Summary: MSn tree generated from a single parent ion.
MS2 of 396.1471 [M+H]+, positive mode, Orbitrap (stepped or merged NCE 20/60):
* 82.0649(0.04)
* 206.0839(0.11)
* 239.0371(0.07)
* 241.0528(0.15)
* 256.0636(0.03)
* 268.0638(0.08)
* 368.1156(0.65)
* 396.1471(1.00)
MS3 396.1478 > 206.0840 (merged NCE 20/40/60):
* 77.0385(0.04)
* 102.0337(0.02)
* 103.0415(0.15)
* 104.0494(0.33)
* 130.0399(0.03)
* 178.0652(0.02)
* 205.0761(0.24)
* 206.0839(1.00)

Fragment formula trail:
C22H23ClN3O2+ -(C8H13ClNO2)-> C14H10N2+
{"formula": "C22H22ClN3O2", "smiles": "n1c(-c2ccc(Cl)cc2)nc2ccccc2c1N1CCC(C(=O)OCC)CC1", "name": "ethyl 1-[2-(4-chlorophenyl)quinazolin-4-yl]piperidine-4-carboxylate"}
